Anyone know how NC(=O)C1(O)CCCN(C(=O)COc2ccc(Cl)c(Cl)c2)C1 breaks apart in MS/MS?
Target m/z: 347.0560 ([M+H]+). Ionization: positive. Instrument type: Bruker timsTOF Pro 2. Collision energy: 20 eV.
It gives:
	302.0355, 100 = C13H14Cl2NO3+
	347.0563, 83 = C14H17Cl2N2O4+
	329.0466, 9 = C14H15Cl2N2O3+
	127.0868, 9 = C6H11N2O+
	157.0981, 8 = C7H13N2O2+
	286.0399, 4 = C13H14Cl2NO2+
	301.0506, 4 = C13H15Cl2N2O2+
